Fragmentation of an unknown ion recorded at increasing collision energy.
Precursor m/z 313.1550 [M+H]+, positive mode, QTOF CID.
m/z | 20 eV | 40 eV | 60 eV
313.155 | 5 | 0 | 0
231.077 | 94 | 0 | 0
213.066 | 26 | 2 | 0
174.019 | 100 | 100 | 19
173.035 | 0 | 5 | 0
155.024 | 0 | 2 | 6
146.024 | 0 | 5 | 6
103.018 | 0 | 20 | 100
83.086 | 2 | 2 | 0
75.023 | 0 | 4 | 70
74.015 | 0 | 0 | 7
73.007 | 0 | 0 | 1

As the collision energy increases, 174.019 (C9H4NO3+) gives way to 103.018 (C7H3O+) as the dominant ion.
1. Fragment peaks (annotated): 231.077 C12H11N2O3+; 213.066 C12H9N2O2+; 174.019 C9H4NO3+; 103.018 C7H3O+; 75.023 C6H3+
2. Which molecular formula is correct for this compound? C18H20N2O3
3. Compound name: N-cyclohexyl-N-cyclopropyl-1,3-dioxo-2,3-dihydro-1H-isoindole-4-carboxamide
4. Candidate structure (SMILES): O=C1NC(=O)c2c1cccc2C(=O)N(C1CCCCC1)C1CC1
